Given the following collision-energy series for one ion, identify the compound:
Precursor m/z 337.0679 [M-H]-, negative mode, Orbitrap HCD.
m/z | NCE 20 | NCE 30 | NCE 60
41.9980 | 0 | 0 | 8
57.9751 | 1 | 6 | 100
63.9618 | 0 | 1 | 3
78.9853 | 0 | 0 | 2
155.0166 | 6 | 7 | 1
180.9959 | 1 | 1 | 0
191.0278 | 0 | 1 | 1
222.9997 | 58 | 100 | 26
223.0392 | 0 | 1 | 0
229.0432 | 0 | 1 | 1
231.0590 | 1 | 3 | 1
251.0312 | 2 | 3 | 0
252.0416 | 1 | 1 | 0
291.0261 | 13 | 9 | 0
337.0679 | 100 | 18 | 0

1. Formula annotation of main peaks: 291.0261 C13H11N2O2S2-; 222.9997 C9H7N2OS2-
2. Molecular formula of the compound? C15H18N2O3S2
3. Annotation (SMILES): CCOC(=O)CCCSc1nc2sc3c(c2c(=O)[nH]1)CCC3
